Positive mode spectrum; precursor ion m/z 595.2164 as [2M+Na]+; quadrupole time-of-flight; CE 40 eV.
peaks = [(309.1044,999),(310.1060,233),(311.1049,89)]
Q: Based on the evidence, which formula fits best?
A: C16H18N2OS
Q: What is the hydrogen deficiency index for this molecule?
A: 9
